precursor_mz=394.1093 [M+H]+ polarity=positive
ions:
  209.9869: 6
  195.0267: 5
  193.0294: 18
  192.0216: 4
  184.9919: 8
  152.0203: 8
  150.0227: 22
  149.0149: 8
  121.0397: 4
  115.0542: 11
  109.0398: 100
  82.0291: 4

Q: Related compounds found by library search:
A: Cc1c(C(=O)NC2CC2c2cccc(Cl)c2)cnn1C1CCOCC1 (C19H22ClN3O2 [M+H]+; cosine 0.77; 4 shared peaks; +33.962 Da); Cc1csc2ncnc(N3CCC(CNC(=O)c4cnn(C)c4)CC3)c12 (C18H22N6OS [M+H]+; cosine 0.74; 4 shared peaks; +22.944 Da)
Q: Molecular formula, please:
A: C19H21Cl2N3O2
Q: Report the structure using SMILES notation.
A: Cc1c(C(=O)N2CCc3c(Cl)cc(Cl)cc3C2)cnn1C1CCOCC1
Q: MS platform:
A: Bruker timsTOF Pro 2
Q: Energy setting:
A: 60 eV
Q: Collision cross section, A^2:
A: 198.0
